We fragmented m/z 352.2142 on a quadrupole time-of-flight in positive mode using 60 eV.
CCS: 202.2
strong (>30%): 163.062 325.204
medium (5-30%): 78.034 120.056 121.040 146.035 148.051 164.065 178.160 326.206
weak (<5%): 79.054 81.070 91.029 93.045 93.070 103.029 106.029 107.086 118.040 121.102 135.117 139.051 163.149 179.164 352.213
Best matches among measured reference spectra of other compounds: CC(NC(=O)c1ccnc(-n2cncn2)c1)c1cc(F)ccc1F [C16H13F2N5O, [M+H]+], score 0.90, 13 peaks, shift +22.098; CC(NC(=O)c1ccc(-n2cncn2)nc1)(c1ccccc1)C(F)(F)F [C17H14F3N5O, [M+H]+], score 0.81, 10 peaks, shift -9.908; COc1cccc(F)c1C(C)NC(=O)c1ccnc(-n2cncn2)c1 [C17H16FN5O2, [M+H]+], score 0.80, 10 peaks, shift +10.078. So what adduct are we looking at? [M+H]+. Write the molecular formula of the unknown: C20H25N5O. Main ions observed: 178.160 C12H20N+, 121.040 C6H5N2O+, 78.034 C5H4N+. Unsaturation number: 11. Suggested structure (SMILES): CC(NC(=O)c1ccc(-n2cncn2)nc1)C12CC3CC(CC(C3)C1)C2.
